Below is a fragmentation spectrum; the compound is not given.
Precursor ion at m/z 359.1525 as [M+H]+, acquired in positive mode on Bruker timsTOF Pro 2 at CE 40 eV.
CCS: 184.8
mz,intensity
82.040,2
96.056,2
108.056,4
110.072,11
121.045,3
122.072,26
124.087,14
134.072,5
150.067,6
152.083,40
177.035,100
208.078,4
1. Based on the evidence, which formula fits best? C18H19FN4O3
2. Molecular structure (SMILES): Cc1c(C(=O)N(C)CC2OCCC2c2ncn[nH]2)oc2c(F)cccc12
3. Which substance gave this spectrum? 7-fluoro-N,3-dimethyl-N-{[(2S,3S)-3-(1H-1,2,4-triazol-5-yl)oxolan-2-yl]methyl}-1-benzofuran-2-carboxamide
